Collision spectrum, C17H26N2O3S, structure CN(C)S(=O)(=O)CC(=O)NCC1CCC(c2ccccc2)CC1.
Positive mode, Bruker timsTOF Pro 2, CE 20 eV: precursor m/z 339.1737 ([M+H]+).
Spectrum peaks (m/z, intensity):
91.055 (121) C7H7+
95.086 (95) C7H11+
105.070 (83) C8H9+
150.023 (95) C4H8NO3S+
167.049 (207)
171.117 (41) C13H15+
173.133 (107) C13H17+
190.159 (69) C13H20N+
216.069 (62) C9H14NO3S+
230.154 (157) C15H20NO+
261.127 (67) C11H21N2O3S+
294.116 (427) C15H20NO3S+
296.114 (40)
339.174 (999) C17H27N2O3S+
